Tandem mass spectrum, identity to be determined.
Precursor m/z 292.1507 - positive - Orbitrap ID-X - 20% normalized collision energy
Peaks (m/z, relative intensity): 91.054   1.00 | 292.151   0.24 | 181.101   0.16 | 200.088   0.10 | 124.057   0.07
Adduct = [M+H]+
Formula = C17H19F2NO
Name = 3-(dibenzylamino)-2,2-difluoropropan-1-ol
Smiles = OCC(F)(F)CN(Cc1ccccc1)Cc1ccccc1
